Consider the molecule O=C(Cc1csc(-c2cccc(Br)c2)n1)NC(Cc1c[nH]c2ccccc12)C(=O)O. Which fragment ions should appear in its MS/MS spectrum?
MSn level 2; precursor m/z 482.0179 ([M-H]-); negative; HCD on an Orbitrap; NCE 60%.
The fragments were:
72.0083 12 C2H2NO2-
74.0240 52 C2H4NO2-
78.9181 20 Br-
116.0496 100 C8H6N-
130.0652 3 C9H8N-
142.0651 29
159.0915 15 C10H11N2-
186.0546 3 C11H8NO2-
203.0811 24 C11H11N2O2-
